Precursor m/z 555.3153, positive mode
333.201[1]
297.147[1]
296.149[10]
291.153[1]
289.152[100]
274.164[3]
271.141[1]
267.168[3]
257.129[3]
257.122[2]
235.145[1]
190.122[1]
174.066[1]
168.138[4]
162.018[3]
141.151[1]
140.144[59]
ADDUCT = [2M+Na]+
FORMULA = C14H22N2O3
GROUPS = ester; methoxy; tertiary amine; pyrrolidine
SMILES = O=C(OC)c1cnoc1CN1CCCC1C(C)(C)C
NAME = methyl 5-[(2-tert-butylpyrrolidin-1-yl)methyl]-1,2-oxazole-4-carboxylate
INSTRUMENT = Bruker timsTOF Pro 2
COLLISION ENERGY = 40 eV
CCS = 291.3
